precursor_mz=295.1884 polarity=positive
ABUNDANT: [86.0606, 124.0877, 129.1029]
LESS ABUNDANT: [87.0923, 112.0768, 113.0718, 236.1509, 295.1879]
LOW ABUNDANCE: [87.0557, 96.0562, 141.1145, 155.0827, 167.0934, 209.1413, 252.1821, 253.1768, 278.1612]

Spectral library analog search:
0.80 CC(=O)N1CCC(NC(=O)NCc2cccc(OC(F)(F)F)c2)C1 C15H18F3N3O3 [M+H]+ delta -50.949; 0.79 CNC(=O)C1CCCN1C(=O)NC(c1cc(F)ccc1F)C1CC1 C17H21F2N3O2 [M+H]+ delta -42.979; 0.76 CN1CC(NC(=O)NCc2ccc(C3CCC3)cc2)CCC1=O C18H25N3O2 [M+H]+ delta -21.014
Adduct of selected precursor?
[M+H]+
Which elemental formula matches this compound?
C13H22N6O2
Fragment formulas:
129.1029 C6H13N2O+; 124.0877 C6H10N3+; 113.0718 C5H9N2O+; 87.0923 C4H11N2+; 86.0606 C4H8NO+
2D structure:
CCn1nc(C)c(CNC(=O)N2CCNC(=O)CC2C)n1
MS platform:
Bruker timsTOF Pro 2
Energy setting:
20 eV
Collision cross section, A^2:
164.3
